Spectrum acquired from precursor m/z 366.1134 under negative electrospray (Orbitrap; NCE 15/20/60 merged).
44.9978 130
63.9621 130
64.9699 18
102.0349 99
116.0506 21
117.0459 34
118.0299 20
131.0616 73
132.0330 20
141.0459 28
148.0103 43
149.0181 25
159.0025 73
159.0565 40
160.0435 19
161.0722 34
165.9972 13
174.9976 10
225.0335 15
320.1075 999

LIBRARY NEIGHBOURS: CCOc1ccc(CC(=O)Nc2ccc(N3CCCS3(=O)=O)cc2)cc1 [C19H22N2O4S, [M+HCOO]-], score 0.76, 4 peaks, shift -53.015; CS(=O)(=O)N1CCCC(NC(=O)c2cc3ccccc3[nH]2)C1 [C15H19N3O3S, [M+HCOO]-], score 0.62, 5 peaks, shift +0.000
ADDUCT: [M+HCOO]-
CANDIDATE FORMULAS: C15H19N3O3S (+1.5 ppm), C14H24ClNO3S (-4.2 ppm), C12H17F2N3O5 (+4.9 ppm); 28 CHNOPSFCl formulas within 5 ppm
FORMULA: C15H19N3O3S
PRECURSOR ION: C16H20N3O5S-
FRAGMENTS: 320.1075 C15H18N3O3S-; 159.0025 C8H3N2S-; 131.0616 C8H7N2-; 102.0349 C7H4N-; 63.9621 O2S-
NEUTRAL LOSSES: CH2O2 (formic acid from the adduct) to 320.1075
SMILES: C12CCCN(S(=O)(=O)c3ccc(C#N)cc3NCCO)C1C2
